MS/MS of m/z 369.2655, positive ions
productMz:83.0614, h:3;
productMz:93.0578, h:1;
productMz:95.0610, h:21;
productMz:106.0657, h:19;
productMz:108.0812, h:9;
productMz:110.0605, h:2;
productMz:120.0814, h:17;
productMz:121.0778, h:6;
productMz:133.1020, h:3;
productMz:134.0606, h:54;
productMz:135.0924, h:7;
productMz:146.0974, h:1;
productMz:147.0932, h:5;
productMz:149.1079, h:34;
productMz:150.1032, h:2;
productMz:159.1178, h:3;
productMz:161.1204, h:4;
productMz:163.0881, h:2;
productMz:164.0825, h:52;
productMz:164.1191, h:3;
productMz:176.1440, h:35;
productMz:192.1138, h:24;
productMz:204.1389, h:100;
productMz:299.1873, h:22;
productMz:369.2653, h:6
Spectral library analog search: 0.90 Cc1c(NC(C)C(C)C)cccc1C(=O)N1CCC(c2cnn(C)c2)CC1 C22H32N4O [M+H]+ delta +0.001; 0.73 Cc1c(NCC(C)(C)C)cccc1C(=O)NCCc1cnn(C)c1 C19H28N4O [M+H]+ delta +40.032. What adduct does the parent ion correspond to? [M+H]+. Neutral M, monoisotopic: 368.2576. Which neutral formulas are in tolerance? C22H32N4O (+1.7 ppm), C15H29FN10 (+5.9 ppm), C15H37N4O4P (+8.1 ppm); 23 CHNOPSFCl formulas within 10 ppm. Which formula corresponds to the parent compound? C22H32N4O. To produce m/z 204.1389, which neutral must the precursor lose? C9H15N3. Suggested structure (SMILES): Cc1n[nH]cc1C1CCN(C(=O)c2cccc(NCC(C)(C)C)c2C)CC1. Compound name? N-(2,2-dimethylpropyl)-2-methyl-3-[4-(3-methyl-1H-pyrazol-4-yl)piperidine-1-carbonyl]aniline. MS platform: Bruker timsTOF Pro 2. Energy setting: 40 eV. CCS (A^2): 205.3.
